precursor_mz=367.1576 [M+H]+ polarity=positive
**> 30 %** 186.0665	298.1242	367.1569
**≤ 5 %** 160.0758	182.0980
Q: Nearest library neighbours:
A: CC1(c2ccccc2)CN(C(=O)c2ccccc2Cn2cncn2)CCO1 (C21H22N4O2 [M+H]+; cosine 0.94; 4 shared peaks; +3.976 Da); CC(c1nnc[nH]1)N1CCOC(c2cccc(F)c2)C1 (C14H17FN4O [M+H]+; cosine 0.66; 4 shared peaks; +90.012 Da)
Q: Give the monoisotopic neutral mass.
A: 366.1492
Q: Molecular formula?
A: C20H19FN4O2
Q: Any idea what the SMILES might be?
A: c1ccc(C(=O)N2CCOC(c3ccccc3F)C2)c(Cn2cncn2)c1
Q: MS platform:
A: Bruker timsTOF Pro 2
Q: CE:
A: 20 eV
Q: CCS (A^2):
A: 186.1
